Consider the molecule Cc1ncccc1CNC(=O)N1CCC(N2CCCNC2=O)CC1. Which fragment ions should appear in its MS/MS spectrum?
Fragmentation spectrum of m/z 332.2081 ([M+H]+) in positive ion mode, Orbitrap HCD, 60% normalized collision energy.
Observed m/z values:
abundant (> 30 %) at m/z 149.0710 [C8H9N2O+], 139.0867 [C7H11N2O+], 106.0651 [C7H8N+], 101.0709 [C4H9N2O+].
less abundant (5–30 %) at m/z 210.1240 [C10H16N3O2+], 182.0926 [C8H12N3O2+], 84.0808 [C5H10N+], 56.0495 [C3H6N+].
